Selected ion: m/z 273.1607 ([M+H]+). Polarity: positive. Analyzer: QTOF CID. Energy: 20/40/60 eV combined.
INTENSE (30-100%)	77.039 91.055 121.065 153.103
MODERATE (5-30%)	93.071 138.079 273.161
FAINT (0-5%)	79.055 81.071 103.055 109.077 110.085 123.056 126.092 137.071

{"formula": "C16H20N2O2", "groups": "alcohol, benzene ring, pyrimidine", "smiles": "CC(C)(C)c1cc(=O)n(Cc2ccc(CO)cc2)cn1"}
